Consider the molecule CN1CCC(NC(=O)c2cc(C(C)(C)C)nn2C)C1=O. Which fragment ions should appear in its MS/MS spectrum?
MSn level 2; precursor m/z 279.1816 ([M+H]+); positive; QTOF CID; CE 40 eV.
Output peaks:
98.061[3] "C5H8NO+"
109.040[8] "C5H5N2O+"
121.076[2] "C7H9N2+"
122.084[6] "C7H10N2+"
152.082[4] "C7H10N3O+"
165.103[100] "C9H13N2O+"
208.145[24] "C11H18N3O+"
Ion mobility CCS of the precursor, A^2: 173.2
